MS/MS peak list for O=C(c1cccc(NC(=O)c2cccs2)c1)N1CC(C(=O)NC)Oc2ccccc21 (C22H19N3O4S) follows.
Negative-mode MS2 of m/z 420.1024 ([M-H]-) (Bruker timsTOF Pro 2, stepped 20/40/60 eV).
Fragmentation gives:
82.9962 (int. 21) [C4H3S-]
116.0508 (int. 10) [C8H6N-]
118.0303 (int. 9) [C7H4NO-]
160.0408 (int. 22) [C9H6NO2-]
161.0371 (int. 8) [C8H5N2O2-]
162.0194 (int. 4)
175.0515 (int. 8) [C9H7N2O2-]
186.0207 (int. 4) [C10H4NO3-]
244.0444 (int. 5) [C13H10NO2S-]
270.0226 (int. 4) [C14H8NO3S-]
279.0785 (int. 4) [C16H11N2O3-]
420.1024 (int. 100) [C22H18N3O4S-]
